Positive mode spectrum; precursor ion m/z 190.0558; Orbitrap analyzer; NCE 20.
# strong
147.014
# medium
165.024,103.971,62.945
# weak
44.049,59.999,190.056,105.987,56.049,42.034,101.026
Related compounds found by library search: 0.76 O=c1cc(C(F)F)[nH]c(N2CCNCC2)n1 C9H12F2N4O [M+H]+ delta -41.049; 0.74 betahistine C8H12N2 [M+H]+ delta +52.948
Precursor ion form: [M+H]+
Best-fit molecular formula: C6H12N3PS
For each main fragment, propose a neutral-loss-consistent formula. 147.014 C4H8N2PS+, 103.971 C2H3NPS+, 44.049 C2H6N+
Chemical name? thiotepa
Give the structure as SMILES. S=P(N1CC1)(N1CC1)N1CC1
